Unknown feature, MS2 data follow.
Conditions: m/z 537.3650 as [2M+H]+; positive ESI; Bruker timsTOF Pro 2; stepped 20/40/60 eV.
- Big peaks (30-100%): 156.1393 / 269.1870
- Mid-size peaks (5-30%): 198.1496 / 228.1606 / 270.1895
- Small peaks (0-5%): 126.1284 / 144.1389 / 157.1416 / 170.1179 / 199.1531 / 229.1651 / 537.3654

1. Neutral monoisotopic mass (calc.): 268.1787
2. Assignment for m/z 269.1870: C14H25N2O3+
3. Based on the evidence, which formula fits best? C14H24N2O3
4. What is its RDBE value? 4
5. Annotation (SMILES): CCCC1(CO)CCN(C(=O)C2CN(C(C)=O)C2)C1
